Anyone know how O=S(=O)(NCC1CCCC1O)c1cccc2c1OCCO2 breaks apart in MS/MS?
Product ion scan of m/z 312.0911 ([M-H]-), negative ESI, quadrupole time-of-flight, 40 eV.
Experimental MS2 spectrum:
strong (>30%): 286.077 [C12H16NO5S-] 214.018 [C8H8NO4S-] 108.023 [C6H4O2-] 188.003 [C6H6NO4S-] 109.030 [C6H5O2-] 122.025
medium (5-30%): 150.033 134.037 [C8H6O2-] 171.984 [C6H4O4S-] 169.992 [C6H4NO3S-] 312.092 [C14H18NO5S-] 135.045 [C8H7O2-] 124.016 133.029 [C8H5O2-] 196.006 [C8H6NO3S-]
weak (<5%): 123.009 77.966 [NO2S-]
